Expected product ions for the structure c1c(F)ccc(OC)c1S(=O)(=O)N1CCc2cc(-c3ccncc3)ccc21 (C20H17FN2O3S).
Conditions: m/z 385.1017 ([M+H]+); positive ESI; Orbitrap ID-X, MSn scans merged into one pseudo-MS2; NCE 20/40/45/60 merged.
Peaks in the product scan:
# Strong (above 30% of base peak)
195.092 / 169.089 / 196.099
# Medium (5-30%)
167.073 / 168.081 / 385.101 / 184.076 / 139.054 / 166.065 / 194.084 / 154.065 / 156.081
